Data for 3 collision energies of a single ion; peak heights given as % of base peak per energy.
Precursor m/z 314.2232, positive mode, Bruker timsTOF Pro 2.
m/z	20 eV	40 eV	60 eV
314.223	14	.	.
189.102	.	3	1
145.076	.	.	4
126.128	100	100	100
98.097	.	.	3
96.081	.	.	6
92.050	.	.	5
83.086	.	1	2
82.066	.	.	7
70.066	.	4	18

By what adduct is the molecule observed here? [M+H]+
Which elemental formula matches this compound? C19H27N3O
Translate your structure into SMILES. Cc1nc(-c2cccc(NC(C)C3CCN(C)CC3)c2)oc1C
Name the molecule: 3-(4,5-dimethyl-1,3-oxazol-2-yl)-N-[1-(1-methylpiperidin-4-yl)ethyl]aniline
